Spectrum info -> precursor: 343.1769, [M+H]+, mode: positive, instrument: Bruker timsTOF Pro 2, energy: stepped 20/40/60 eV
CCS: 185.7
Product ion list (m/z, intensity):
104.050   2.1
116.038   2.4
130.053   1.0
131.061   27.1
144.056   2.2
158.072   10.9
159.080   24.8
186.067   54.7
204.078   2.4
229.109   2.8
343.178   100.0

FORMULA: C18H22N4O3
SMILES: c12ccc(C(=O)N3CCOCC3C3CCCO3)cc1ncnc2NC
